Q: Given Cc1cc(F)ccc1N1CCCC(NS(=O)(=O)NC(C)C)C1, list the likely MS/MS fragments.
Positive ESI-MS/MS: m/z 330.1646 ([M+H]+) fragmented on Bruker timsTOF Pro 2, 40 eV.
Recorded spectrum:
192.1170 100 C7H18N3OS+
178.1030 92 C11H13FN+
271.0912 65 C12H16FN2O2S+
138.0717 61 C8H9FN+
70.0651 43 C4H8N+
164.0864 33 C10H11FN+
136.0561 33 C8H7FN+
190.1024 19 C12H13FN+
177.0942 15
150.0711 14 C9H9FN+
124.0560 14 C7H7FN+
149.0628 13
205.1140 9 C12H14FN2+
109.0451 8 C7H6F+
148.0565 7 C9H7FN+
82.0653 7 C5H8N+
CCS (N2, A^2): 179.4
